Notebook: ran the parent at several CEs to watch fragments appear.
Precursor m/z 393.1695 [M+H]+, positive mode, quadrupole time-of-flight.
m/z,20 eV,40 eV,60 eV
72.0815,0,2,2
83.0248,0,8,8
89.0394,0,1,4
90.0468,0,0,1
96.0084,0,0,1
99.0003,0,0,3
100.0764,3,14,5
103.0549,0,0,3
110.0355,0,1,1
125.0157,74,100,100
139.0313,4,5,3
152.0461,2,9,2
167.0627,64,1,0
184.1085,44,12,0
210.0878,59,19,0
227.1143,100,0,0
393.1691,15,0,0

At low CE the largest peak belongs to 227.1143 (C9H15N4O3+); by high CE, 125.0157 (C7H6Cl+) is largest.
- Which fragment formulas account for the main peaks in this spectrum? 227.1143 C9H15N4O3+, 210.0878 C9H12N3O3+, 184.1085 C8H14N3O2+, 167.0627 C10H12Cl+, 125.0157 C7H6Cl+, 100.0764 C5H10NO+
- Chemical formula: C19H25ClN4O3
- Structure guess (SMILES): Cc1noc(C2CN(C(=O)NC(c3ccccc3Cl)C(C)C)CC(C)O2)n1
